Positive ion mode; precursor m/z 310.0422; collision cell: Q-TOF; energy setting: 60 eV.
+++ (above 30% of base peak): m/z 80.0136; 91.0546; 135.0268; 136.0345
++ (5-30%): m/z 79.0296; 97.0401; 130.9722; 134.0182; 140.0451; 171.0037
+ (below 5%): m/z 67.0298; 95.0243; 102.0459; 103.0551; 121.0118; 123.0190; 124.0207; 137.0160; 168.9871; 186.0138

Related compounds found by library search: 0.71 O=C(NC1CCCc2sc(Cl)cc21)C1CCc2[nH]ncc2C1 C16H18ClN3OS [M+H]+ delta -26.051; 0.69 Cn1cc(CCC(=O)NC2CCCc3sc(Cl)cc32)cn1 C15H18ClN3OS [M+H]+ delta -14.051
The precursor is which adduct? [M+H]+
Uncharged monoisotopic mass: 309.0339
Which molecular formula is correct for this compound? C13H12ClN3O2S
What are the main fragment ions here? 136.0345 C8H8S+, 135.0268 C8H7S+, 80.0136 C4H2NO+
Unsaturation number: 9
Which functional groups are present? amide; thiophene; aryl chloride
Proper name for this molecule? N-(2-chloro-4,5,6,7-tetrahydro-1-benzothiophen-4-yl)-6-oxo-1,6-dihydropyridazine-3-carboxamide
Structural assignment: O=C(NC1CCCc2sc(Cl)cc21)c1ccc(=O)[nH]n1
